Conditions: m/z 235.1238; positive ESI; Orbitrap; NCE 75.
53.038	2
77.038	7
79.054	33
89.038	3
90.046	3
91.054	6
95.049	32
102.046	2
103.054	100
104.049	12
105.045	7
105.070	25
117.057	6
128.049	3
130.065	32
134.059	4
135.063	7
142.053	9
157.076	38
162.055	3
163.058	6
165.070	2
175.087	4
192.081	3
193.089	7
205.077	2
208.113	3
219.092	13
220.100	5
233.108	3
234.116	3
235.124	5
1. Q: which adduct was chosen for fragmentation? [M+H]+
2. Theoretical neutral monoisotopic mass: 234.1157
3. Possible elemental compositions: C13H15FN2O (-1.4 ppm), C16H14N2 (+3.5 ppm), C8H15F5N2 (+4.2 ppm), C15H19Cl (-4.3 ppm)
4. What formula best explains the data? C16H14N2
5. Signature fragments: 77.038 = phenyl
6. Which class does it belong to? Diazanaphthalenes / Benzodiazines
7. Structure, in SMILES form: Cc1cc2ncc(-c3ccccc3)nc2cc1C
8. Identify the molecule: 6,7-Dimethyl-2-phenylquinoxaline
